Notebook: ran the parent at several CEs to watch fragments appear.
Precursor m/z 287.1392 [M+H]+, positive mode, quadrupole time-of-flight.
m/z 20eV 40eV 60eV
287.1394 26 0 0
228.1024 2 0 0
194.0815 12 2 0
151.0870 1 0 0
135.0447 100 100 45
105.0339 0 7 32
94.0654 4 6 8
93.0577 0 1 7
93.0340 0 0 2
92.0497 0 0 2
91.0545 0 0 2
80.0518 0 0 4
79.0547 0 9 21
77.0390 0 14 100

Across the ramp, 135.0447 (C8H7O2+) is the base peak at the low end and 77.0390 (C6H5+) at the high end.
fragments	194.0815 C10H12NO3+; 135.0447 C8H7O2+; 105.0339 C7H5O+; 79.0547 C6H7+; 77.0390 C6H5+
formula	C16H18N2O3
smiles	OCCN(Cc1cccnc1)Cc1cccc2c1OCO2
name	2-{[(1,3-dioxaindan-4-yl)methyl][(pyridin-3-yl)methyl]amino}ethan-1-ol
